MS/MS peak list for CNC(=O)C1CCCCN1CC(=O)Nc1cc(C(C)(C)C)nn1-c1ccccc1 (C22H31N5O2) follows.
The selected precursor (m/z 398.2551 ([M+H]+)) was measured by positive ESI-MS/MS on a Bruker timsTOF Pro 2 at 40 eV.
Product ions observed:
# major (30-100%)
84.0809 [C5H10N+] 96.0812 [C6H10N+] 155.1186 [C8H15N2O+] 216.1505 [C13H18N3+] 339.2193 [C20H27N4O+]
# moderate (5-30%)
124.0764 [C7H10NO+] 160.0874 [C9H10N3+] 228.1509 [C14H18N3+] 242.1297 [C14H16N3O+]
# minor (0-5%)
98.0969 [C6H12N+]
CCS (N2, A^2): 200.4
